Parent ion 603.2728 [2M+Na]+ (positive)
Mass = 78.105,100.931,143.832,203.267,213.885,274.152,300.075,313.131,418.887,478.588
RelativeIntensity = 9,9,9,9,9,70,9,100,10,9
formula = C16H19FN2O2
instrument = Bruker timsTOF Pro 2
collision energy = 60 eV
ccs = 240.8
